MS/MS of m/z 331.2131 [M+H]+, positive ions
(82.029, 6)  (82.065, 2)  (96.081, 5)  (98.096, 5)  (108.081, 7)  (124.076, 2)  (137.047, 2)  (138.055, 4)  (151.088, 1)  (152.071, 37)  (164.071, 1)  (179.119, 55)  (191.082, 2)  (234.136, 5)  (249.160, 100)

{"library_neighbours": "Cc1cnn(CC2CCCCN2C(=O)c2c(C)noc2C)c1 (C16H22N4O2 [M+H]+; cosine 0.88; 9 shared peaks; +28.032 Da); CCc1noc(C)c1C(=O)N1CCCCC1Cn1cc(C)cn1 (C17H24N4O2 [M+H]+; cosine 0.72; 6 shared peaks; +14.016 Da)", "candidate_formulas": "C18H26N4O2 (+0.7 ppm), C13H29F3N4S (-2.1 ppm), C13H26F4N4O (+4.7 ppm), C18H31FO2S (+8.9 ppm), C10H27FN6O5 (+9.5 ppm); 20 CHNOPSFCl formulas within 10 ppm", "formula": "C18H26N4O2", "fragments": "249.160 C14H21N2O2+; 234.136 C13H18N2O2+; 179.119 C10H15N2O+; 152.071 C8H10NO2+; 108.081 C7H10N+; 98.096 C6H12N+; 96.081 C6H10N+; 82.029 C4H4NO+", "rdbe": "8", "smiles": "Cc1cnn(CC2CCCCN2C(=O)c2c(C)noc2C(C)C)c1", "name": "2-[(4-methyl-1H-pyrazol-1-yl)methyl]-1-[3-methyl-5-(propan-2-yl)-1,2-oxazole-4-carbonyl]piperidine", "instrument": "Bruker timsTOF Pro 2", "collision_energy": "40 eV", "ccs": "181.0"}
